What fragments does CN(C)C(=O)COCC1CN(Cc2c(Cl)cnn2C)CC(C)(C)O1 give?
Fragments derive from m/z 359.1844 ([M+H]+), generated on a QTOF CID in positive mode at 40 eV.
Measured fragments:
<pre>
1) 84.081;0.09
2) 86.060;0.06
3) 87.068;0.03
4) 94.065;0.03
5) 104.071;0.10
6) 108.081;0.03
7) 109.089;0.06
8) 126.092;0.18
9) 129.022;1.00
10) 135.092;0.02
11) 146.082;0.14
12) 230.162;0.02
</pre>
Collision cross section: 178.4
